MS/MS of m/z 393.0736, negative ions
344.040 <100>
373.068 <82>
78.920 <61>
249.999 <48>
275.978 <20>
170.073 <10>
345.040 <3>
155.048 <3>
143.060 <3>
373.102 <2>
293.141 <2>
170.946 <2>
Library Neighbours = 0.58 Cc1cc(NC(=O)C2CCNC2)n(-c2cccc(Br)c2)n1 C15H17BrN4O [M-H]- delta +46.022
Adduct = [M-H]-
Formula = C17H20BrFN4O
Neutral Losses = FH (hydrogen fluoride) to 373.068
Smiles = c1cc(Br)cc(-n2nc(C)cc2NC(=O)CC2CCNCC2F)c1
Instrument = Bruker timsTOF Pro 2
Collision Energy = 40 eV
Ccs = 188.4
